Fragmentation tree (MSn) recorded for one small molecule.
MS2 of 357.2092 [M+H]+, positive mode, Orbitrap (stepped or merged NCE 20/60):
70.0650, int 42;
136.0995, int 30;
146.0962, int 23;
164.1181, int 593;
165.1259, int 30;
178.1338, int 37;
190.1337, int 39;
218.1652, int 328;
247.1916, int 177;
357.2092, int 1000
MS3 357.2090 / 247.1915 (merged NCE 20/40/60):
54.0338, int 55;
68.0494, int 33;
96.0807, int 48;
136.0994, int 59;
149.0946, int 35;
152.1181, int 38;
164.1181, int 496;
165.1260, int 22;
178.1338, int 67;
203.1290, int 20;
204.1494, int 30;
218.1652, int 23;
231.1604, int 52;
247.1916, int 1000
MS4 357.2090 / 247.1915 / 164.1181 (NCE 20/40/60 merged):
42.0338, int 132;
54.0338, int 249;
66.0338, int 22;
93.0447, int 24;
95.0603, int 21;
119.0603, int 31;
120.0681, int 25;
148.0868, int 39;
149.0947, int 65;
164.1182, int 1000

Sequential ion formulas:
C17H27F2N4O2+, minus C3H4F2O2 gives C14H23N4+, minus C5H9N gives C9H14N3+
{"formula": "C17H26F2N4O2", "smiles": "Cc1cc(N2CCC(N(C)C(=O)COC(F)F)CC2)nc(C(C)C)n1"}
